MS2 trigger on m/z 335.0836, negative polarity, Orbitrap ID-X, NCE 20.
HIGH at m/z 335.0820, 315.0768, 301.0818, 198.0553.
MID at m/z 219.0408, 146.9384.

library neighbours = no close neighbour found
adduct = [M-H]-
neutral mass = 336.0910
candidate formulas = C19H13FN2O3 (-0.4 ppm), C11H17FN4O5S (+1.5 ppm), C22H12N2O2 (+3.0 ppm), C14H16F4N2OS (-3.2 ppm); 49 CHNOPSFCl formulas within 5 ppm
formula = C19H13FN2O3
rdbe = 14
smiles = Cn1c(C(=O)Nc2ccccc2F)cc2c(=O)oc3ccccc3c21
name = N-(2-FLUOROPHENYL)-1-METHYL-4-OXO-1H,4H-CHROMENO[4,3-B]PYRROLE-2-CARBOXAMIDE
